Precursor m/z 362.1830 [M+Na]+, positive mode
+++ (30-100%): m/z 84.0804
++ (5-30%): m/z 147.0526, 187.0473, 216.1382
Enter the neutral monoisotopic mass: 339.1947. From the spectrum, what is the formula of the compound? C20H25N3O2. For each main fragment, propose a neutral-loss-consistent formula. 216.1382 C14H18NO+, 147.0526 C6H8N2NaO+, 84.0804 C5H10N+. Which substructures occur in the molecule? amide; benzene ring; piperidine; pyrimidine. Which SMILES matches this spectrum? Cc1cc(C)nc(OC2CCCN(C(=O)CCc3ccccc3)C2)n1. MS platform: Orbitrap ID-X. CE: 60% (normalized).
